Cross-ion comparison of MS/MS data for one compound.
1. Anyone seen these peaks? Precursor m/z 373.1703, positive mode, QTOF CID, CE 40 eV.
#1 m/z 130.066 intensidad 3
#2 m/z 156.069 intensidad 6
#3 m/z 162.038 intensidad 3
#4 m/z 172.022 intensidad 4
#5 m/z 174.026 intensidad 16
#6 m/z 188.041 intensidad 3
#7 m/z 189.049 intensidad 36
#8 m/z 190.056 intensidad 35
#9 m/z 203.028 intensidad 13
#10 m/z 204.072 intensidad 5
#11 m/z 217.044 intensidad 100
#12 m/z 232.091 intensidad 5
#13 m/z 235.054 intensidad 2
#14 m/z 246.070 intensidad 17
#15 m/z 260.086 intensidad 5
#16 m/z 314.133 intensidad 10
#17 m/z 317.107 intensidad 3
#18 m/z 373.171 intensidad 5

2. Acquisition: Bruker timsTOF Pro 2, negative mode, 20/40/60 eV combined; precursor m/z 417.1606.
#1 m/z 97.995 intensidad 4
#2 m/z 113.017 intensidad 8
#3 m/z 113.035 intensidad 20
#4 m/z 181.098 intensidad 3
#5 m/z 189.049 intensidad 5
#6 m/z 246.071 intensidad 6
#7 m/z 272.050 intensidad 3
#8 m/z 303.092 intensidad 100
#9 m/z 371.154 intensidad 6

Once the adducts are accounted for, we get 372.1630 from 373.1703 as [M+H]+, 372.1624 from 417.1606 as [M+HCOO]-.
What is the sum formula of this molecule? C19H24N4O2S. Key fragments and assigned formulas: from the [M+HCOO]- precursor, 371.154 C19H23N4O2S-, 303.092 C14H15N4O2S-, 246.071 C12H12N3OS-, 113.035 C4H5N2O2-, 113.017 C4H5N2S-. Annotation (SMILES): C=C(C)CCN(CC(=O)NC)C(=O)c1cccc(-n2ccnc2SC)c1. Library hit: N-methyl-2-[N-(3-methylbut-3-en-1-yl)-1-{3-[2-(methylsulfanyl)-1H-imidazol-1-yl]phenyl}formamido]acetamide.
